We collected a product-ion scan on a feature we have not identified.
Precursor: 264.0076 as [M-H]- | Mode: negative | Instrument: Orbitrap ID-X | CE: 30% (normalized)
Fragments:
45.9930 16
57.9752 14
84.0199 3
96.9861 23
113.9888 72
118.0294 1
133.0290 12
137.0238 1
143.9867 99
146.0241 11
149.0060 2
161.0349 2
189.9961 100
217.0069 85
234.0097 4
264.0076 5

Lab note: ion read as [M-H]-, so M = 264.0076 + 1.0073 = 265.0149 Da.
At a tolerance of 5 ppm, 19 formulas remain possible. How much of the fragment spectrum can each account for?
C5H7F4N3O3S +1.7 ppm, 54%
C9H9ClFNO5 -1.7 ppm, 71%
C10H7N3O4S -3.2 ppm, 100%
C9H10F2NO2PS +4.1 ppm, 35%
The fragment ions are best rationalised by C10H7N3O4S (delta -3.2 ppm, RDBE 9).
Subformula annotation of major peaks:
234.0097 C10H6N2O3S-, loss of nitric oxide (NO)
217.0069 C10H5N2O2S-, loss of HNO2
143.9867 C3H2N3O2S-, loss of C7H4O2
113.9888 C3H2N2OS-, loss of C7H4NO3
96.9861 C3HN2S-, loss of C7H5NO4
45.9930 NO2-, loss of C10H6N2O2S
Product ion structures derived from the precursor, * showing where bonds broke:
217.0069 *c1cnc(NC(=O)c2ccccc2O)s1
143.9867 *Nc1ncc([N+](=O)[O-])s1
113.9888 *c1ncc([N+](*)=O)s1
96.9861 *Nc1ncc(*)s1
Class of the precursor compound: Benzene and substituted derivatives / Benzoic acids and derivatives
Structure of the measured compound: Tizoxanide, C10H7N3O4S, c1cccc(O)c1C(=O)Nc1ncc([N+](=O)[O-])s1.
